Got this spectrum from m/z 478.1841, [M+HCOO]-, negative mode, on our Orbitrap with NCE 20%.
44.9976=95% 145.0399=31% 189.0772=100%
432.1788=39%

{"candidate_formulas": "C22H23N7O3 (-0.8 ppm), C20H33FNO4PS (+1.6 ppm), C16H29Cl2N9O (-3.0 ppm), C21H36ClNO2S2 (-3.9 ppm), C15H28N7O6P (+4.7 ppm); 72 CHNOPSFCl formulas within 5 ppm", "formula": "C22H23N7O3", "precursor_ion": "C23H24N7O5-", "fragments": "432.1788 C22H22N7O3-", "groups": "amide, benzene ring, pyrazole, pyrimidine", "smiles": "c12ccccc1ncn(CCC(=O)NCCn1nc(-n3nc(C)cc3C)ccc1=O)c2=O"}
